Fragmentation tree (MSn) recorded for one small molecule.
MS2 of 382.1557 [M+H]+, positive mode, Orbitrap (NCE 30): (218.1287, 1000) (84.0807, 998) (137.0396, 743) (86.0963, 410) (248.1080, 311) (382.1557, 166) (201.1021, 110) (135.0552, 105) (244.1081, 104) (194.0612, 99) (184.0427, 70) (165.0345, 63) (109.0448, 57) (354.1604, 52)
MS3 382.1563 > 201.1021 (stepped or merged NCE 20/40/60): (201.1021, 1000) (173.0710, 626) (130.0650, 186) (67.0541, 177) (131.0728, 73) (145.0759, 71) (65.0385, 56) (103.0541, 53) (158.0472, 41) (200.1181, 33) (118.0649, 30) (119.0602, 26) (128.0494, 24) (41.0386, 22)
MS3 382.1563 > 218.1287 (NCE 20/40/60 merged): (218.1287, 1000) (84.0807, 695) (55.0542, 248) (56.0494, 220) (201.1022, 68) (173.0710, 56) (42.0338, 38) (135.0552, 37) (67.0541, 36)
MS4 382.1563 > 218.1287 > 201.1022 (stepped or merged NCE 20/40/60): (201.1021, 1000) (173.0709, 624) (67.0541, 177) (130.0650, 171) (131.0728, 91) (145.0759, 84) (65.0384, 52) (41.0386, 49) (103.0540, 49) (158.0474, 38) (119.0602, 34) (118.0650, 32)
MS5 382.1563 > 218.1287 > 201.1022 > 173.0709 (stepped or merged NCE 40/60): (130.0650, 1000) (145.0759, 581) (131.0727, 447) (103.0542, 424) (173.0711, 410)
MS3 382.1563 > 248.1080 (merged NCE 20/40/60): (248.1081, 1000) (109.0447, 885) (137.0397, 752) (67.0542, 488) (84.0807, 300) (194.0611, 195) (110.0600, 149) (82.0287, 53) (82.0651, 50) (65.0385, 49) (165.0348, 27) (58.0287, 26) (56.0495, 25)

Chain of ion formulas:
C21H21FN3O3+ -(C9H8FNO2)-> C12H13N2O+
C21H21FN3O3+ -(C9H5FO2)-> C12H16N3O+ -(H3N)-> C12H13N2O+ -(C2H4)-> C10H9N2O+
C21H21FN3O3+ -(C7H6N2O)-> C14H15FNO2+
Which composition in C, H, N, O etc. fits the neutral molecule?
C21H20FN3O3
Which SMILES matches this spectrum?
O=C(C1Cc2cc(F)ccc2O1)N1CCC(n2c(=O)[nH]c3ccccc32)CC1
